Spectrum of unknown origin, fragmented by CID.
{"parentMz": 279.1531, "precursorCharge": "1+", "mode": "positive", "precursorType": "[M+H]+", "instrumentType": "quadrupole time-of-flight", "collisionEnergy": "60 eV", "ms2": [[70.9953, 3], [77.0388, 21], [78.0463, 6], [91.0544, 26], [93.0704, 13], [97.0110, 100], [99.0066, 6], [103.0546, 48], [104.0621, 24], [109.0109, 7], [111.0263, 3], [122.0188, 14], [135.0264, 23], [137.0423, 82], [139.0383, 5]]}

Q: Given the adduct [M+H]+, what is the neutral mass? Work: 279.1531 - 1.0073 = 278.1458 Da.
18 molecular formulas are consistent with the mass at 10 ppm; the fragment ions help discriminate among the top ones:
C15H22N2OS +1.9 ppm, 97%
C20H19F -4.5 ppm, 36%
C17H23ClO +7.5 ppm, 36%
C8H19FN8S +7.5 ppm, 79%
C16H23O2P +8.1 ppm, 36%
Formula C15H22N2OS matches the most product ion signal (+1.9 ppm, 6 rings plus double bonds).
Interpreting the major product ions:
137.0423 C8H9S+, loss of C7H14N2O
135.0264 C8H7S+, loss of C7H16N2O
122.0188 C7H6S+, loss of C8H17N2O
109.0109 C6H5S+, loss of C9H18N2O
97.0110 C5H5S+, loss of C10H18N2O
Everything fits 3-(1-ethylcyclobutyl)-1-(4,5,6,7-tetrahydro-1-benzothiophen-4-yl)urea, C15H22N2OS, SMILES CCC1(NC(=O)NC2CCCc3sccc32)CCC1.
